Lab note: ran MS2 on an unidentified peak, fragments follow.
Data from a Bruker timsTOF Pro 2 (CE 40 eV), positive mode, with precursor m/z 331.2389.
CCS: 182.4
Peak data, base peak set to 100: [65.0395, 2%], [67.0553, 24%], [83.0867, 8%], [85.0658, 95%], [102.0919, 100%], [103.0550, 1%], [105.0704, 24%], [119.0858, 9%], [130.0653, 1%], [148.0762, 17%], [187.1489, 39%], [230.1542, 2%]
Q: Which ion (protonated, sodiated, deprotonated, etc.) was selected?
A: [M+H]+
Q: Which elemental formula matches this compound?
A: C20H30N2O2
Q: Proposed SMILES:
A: O=C(NCCc1ccc(C2CCCCC2)cc1)NC1CCOCC1
